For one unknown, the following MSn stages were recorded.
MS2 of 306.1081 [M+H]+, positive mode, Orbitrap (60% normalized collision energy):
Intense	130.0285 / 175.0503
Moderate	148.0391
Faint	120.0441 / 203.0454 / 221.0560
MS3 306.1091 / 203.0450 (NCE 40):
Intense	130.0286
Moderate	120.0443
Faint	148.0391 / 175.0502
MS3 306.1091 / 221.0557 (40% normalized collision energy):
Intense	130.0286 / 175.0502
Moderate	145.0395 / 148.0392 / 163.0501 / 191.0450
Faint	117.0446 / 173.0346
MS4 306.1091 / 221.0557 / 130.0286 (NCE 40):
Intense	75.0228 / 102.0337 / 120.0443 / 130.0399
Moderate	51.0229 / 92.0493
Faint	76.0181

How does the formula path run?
C14H16N3O5+, minus C4H9NO2 gives C10H7N2O3+
{"formula": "C14H15N3O5", "smiles": "COCCNC(=O)Cn1nc(C(=O)O)c2ccccc2c1=O"}
